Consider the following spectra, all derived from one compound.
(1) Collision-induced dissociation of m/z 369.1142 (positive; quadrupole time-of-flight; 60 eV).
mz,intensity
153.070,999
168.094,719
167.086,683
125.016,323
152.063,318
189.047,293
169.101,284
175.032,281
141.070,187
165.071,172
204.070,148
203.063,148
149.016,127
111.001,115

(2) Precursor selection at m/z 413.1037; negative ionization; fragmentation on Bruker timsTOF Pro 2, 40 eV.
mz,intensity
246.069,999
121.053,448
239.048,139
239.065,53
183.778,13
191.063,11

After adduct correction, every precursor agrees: 368.1069 from 369.1142 as [M+H]+, 368.1055 from 413.1037 as [M+HCOO]-.
Formula: C18H22Cl2N2O2
Fragments: from the [M+HCOO]- precursor, 246.069 C14H13ClNO-
Smiles: CC(CC(N)=O)NC(=O)C1C(C=C(Cl)c2ccc(Cl)cc2)C1(C)C
